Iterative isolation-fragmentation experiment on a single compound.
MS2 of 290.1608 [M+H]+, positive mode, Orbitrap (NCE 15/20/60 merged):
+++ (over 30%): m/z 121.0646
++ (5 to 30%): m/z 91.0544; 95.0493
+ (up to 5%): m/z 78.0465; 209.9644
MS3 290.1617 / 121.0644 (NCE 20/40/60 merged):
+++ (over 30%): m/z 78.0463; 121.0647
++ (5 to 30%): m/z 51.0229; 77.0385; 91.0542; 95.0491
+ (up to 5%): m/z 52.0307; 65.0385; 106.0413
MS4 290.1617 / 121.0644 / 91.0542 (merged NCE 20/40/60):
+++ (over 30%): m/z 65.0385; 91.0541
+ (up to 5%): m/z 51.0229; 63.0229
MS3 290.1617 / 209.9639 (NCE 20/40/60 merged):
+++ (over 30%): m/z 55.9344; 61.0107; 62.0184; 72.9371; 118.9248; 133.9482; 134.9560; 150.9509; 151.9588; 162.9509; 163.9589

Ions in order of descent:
C14H20N5O2+, minus C6H11N5O gives C8H9O+, minus CH2O gives C7H7+
FORMULA	C14H19N5O2
SMILES	n1nnn(Cc2ccc(OC)cc2)c1N1CCCOCC1
